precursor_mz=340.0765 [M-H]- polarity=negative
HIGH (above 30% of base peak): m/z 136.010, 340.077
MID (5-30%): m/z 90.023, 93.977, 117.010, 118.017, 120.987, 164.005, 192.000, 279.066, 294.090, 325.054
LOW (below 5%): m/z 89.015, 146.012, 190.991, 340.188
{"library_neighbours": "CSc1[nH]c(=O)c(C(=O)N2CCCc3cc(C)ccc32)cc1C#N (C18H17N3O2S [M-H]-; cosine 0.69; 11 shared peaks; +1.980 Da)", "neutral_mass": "341.0834", "formula": "C17H15N3O3S", "fragments": "325.054 C16H11N3O3S-, 164.005 C7H4N2OS-, 136.010 C6H4N2S-, 120.987 C5HN2S-, 117.010 C6HN2O-", "rdbe": "12", "smiles": "COc1ccc2c(c1)CCN2C(=O)c1cc(C#N)c(SC)[nH]c1=O", "name": "5-(5-methoxy-2,3-dihydro-1H-indole-1-carbonyl)-2-(methylsulfanyl)-6-oxo-1,6-dihydropyridine-3-carbonitrile", "instrument": "Bruker timsTOF Pro 2", "collision_energy": "stepped 20/40/60 eV", "ccs": "184.3"}
